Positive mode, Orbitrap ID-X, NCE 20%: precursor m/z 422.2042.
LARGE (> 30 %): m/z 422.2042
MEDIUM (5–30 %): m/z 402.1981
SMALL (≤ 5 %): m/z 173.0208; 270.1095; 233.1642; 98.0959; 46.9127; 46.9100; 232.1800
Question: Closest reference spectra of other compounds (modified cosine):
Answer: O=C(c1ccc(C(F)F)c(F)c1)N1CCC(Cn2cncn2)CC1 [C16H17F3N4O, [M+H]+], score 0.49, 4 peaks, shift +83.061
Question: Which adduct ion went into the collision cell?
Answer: [M+H]+
Question: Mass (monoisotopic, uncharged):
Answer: 421.1977
Question: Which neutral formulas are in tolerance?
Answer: C18H33FN3O3PS (+1.2 ppm), C11H29ClFN9O5 (+1.2 ppm), C22H26F3N3O2 (-1.9 ppm); 61 CHNOPSFCl formulas within 5 ppm
Question: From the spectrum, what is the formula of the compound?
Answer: C22H26F3N3O2
Question: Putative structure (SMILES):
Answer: CC(C)(C)c1ccc(=O)n(CC2CCN(C(=O)c3ccccc3C(F)(F)F)CC2)n1
